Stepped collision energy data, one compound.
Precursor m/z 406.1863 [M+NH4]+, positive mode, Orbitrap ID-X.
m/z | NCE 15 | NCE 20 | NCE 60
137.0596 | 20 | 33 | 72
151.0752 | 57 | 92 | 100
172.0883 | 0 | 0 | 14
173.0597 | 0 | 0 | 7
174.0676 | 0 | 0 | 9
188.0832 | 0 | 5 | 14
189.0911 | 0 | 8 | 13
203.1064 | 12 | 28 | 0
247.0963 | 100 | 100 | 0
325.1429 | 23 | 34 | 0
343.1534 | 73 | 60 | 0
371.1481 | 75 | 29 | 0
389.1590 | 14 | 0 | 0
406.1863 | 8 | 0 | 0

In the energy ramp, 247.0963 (C14H15O4+) starts as the base peak and 151.0752 (C9H11O2+) ends as it.
Question: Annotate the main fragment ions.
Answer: 389.1590 C21H25O7+, 371.1481 C21H23O6+, 343.1534 C20H23O5+, 325.1429 C20H21O4+, 247.0963 C14H15O4+, 203.1064 C13H15O2+, 189.0911 C12H13O2+, 188.0832 C12H12O2+
Question: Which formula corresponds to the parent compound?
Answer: C21H24O7
Question: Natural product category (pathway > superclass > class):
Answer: Shikimates and Phenylpropanoids > Lignans
Question: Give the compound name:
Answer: Trachelogenin
Question: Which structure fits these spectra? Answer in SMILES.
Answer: COc1cc(CC2(O)C(=O)OCC2Cc2ccc(OC)c(OC)c2)ccc1O
Question: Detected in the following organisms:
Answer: Ipomoea cairica, Trachelospermum axillare, among others
